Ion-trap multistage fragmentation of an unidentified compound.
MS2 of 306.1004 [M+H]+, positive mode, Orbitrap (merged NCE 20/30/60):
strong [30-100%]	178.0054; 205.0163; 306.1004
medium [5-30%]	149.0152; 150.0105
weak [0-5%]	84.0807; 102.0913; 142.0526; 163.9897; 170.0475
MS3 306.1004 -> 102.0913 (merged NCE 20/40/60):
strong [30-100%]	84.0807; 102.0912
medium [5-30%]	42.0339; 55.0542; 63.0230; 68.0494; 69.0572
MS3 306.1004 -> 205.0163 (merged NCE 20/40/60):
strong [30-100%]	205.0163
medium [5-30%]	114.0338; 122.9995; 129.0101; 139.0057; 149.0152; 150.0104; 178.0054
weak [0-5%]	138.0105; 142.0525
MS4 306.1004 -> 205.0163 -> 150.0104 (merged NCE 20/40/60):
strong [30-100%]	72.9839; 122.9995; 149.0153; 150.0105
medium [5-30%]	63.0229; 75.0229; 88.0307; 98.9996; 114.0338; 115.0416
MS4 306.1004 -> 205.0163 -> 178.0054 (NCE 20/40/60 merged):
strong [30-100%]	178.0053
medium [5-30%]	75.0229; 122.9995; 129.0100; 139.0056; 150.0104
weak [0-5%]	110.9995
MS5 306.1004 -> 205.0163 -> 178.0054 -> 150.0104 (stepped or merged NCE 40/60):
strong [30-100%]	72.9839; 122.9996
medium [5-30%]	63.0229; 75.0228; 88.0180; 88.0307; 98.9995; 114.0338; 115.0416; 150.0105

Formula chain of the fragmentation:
C15H17ClN3O2+ -(C10H5ClN2O)-> C5H12NO+
C15H17ClN3O2+ -(C5H11NO)-> C10H6ClN2O+ -(C2HNO)-> C8H5ClN+
C15H17ClN3O2+ -(C5H11NO)-> C10H6ClN2O+ -(CHN)-> C9H5ClNO+ -(CO)-> C8H5ClN+
1. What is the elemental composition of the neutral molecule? C15H16ClN3O2
2. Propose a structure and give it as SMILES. CCC1(O)CN(C(=O)c2cn[nH]c2-c2ccccc2Cl)C1
